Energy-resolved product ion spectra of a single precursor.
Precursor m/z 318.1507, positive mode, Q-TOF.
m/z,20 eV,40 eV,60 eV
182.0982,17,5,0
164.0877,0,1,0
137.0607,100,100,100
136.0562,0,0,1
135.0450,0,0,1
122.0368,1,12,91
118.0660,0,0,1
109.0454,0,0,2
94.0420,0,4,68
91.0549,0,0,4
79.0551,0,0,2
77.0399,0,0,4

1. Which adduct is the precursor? [M+H]+
2. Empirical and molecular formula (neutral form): C18H20FNO3
3. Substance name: 4-{[2-(3-fluorophenyl)morpholin-4-yl]methyl}-2-methoxyphenol
4. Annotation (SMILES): COc1cc(CN2CCOC(c3cccc(F)c3)C2)ccc1O
